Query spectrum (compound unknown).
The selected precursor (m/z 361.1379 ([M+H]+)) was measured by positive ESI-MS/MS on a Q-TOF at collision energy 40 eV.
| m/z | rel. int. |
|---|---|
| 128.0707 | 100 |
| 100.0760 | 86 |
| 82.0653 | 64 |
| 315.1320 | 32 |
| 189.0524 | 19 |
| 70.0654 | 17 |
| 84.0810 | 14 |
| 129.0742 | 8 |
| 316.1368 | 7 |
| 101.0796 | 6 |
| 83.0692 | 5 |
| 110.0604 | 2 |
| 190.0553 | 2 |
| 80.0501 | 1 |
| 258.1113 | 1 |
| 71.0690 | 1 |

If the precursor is [M+H]+, then M = 361.1379 - 1.0073 = 360.1306 Da.
Filtering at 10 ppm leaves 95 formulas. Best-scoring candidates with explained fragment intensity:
C12H29N2O4PS2 0.0 ppm, 96%
C9H19F3N8O2S +0.7 ppm, 97%
C16H19F3N2O4 +2.6 ppm, 94%
C14H16N8O4 +3.3 ppm, 97%
While C16H19F3N2O4 and C14H16N8O4 explain an equal share of the peaks, the assignment goes to C16H19F3N2O4 (+2.6 ppm, RDBE 7).
Proposed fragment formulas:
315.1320 C15H18F3N2O2+, loss of formic acid (or H2O + CO) (CH2O2)
189.0524 C9H8F3O+, loss of C7H12N2O3
128.0707 C6H10NO2+, loss of C10H10F3NO2
100.0760 C5H10NO+, loss of C11H10F3NO3
84.0810 C5H10N+, loss of C11H10F3NO4
82.0653 C5H8N+, loss of C11H12F3NO4
70.0654 C4H8N+, loss of C12H12F3NO4; pyrrolinium (proline/pyrrolidine immonium)
Annotated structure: 1-[({[3-(2,2,2-trifluoroethoxy)phenyl]methyl}carbamoyl)methyl]pyrrolidine-2-carboxylic acid (C16H19F3N2O4), c1(OCC(F)(F)F)cccc(CNC(=O)CN2CCCC2C(=O)O)c1
